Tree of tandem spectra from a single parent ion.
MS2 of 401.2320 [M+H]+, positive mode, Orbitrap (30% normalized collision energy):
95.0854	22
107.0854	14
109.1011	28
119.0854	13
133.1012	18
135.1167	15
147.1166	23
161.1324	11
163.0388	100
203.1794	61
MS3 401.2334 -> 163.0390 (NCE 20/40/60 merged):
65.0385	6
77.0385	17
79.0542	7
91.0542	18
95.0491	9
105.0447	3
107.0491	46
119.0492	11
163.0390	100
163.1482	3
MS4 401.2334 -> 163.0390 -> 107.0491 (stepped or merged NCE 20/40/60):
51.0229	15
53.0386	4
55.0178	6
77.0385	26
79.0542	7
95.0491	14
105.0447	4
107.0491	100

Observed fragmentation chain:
C24H33O5+ -(C15H26O2)-> C9H7O3+ -(C2O2)-> C7H7O+
1. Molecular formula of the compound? C24H32O5
2. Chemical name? 7-[(2,6-dihydroxy-2,5,5,8a-tetramethyl-3,4,4a,6,7,8-hexahydro-1H-naphthalen-1-yl)methoxy]chromen-2-one
3. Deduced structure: OC1(C)CCC2C(C)(C)C(O)CCC2(C)C1COc1ccc2ccc(=O)oc2c1
